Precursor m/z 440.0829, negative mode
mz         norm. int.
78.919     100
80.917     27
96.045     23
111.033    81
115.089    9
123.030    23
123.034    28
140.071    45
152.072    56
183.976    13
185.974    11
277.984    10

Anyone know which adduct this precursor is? [M+HCOO]-
State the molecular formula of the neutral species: C17H22BrN3O3
Structure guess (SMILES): CCN(CC(=O)NC)C(=O)C1CC(=O)N(c2ccc(Br)c(C)c2)C1
Instrument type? Bruker timsTOF Pro 2
Collision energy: 60 eV
Collision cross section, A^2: 198.0
